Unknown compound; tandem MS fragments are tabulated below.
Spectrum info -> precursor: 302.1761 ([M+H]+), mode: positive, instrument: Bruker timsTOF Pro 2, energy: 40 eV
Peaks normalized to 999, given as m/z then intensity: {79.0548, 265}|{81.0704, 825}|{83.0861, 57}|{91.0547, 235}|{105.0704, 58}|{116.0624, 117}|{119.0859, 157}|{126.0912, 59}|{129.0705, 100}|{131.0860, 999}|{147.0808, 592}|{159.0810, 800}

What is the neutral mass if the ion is [M+H]+? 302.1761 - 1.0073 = 301.1688 Da.
For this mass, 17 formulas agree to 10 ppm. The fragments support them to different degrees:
C11H23N7OS +1.1 ppm, 79%
C18H23NO3 +3.4 ppm, 100%
C12H24N5O2P +6.8 ppm, 79%
C11H20FN7O2 +8.5 ppm, 79%
C13H21F2N5O -8.6 ppm, 79%
Fragment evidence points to C18H23NO3; deviation +3.4 ppm, 8 rings plus double bonds.
Candidate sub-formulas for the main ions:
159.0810 C11H11O+, loss of C7H13NO2
147.0808 C10H11O+, loss of C8H13NO2
131.0860 C10H11+, loss of C8H13NO3
119.0859 C9H11+, loss of C9H13NO3
91.0547 C7H7+, loss of C11H17NO3; benzyl/tropylium
81.0704 C6H9+, loss of C12H15NO3
79.0548 C6H7+, loss of C12H17NO3
Each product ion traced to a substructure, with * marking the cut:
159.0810 *CC(Cc1cccc(C)c1)C(*)=O
147.0808 *C(=O)C(*)Cc1cccc(C)c1
131.0860 *CC(*)Cc1cccc(C)c1
119.0859 *C(*)Cc1cccc(C)c1
Conclusion: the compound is Cc1cccc(CC(CNC(=O)C2CC=CCC2)C(=O)O)c1, formula C18H23NO3.
Isomeric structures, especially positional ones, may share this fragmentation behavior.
